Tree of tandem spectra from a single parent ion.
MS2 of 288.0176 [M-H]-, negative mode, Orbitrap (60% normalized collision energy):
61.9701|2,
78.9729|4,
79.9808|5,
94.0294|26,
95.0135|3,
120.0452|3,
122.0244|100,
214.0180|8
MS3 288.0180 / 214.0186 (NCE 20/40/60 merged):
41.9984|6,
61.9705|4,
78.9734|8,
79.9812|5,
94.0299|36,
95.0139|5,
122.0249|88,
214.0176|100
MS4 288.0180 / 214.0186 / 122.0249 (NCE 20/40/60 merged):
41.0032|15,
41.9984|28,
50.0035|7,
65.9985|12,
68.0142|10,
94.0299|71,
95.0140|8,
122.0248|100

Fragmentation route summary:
C10H10NO7S-, minus C2H2O3 gives C8H8NO4S-
Q: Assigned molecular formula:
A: C10H11NO7S
Q: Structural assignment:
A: O=C(O)CONS(=O)(=O)c1ccc2c(c1)OCCO2
